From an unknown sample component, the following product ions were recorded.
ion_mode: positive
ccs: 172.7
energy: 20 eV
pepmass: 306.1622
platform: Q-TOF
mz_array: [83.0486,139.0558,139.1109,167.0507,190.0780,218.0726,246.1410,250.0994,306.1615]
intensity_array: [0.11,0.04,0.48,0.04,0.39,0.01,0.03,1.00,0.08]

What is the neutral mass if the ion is [M+H]+? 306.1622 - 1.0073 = 305.1549 Da.
Searched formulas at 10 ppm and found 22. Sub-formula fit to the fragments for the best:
C17H24NO2P +1.5 ppm, 98%
C16H20FN3O2 +3.2 ppm, 100%
C19H19N3O +6.9 ppm, 100%
C9H17F2N9O +8.2 ppm, 100%
Candidates C16H20FN3O2 and C19H19N3O share identical fragment coverage; final call C16H20FN3O2 (+3.2 ppm, RDBE 8).
Breaking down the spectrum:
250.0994 C12H13FN3O2+, loss of butene (C4H8)
246.1410 C14H17FN3+, loss of C2H4O2
190.0780 C10H9FN3+, loss of C6H12O2
167.0507 C9H8FO2+, loss of C7H13N3
139.0558 C8H8FO+, loss of C8H13N3O
Structure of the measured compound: methyl 2-[(1-tert-butyl-1H-pyrazol-4-yl)amino]-2-(2-fluorophenyl)acetate, C16H20FN3O2, COC(=O)C(Nc1cnn(C(C)(C)C)c1)c1ccccc1F.
